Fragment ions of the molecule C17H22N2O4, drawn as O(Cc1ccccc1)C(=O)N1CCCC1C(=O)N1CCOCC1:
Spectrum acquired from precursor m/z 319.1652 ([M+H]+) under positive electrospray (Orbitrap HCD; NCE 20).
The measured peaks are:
**major (30-100%)** 91.054, 160.112
**moderate (5-30%)** 183.113, 275.176
**minor (0-5%)** 211.108
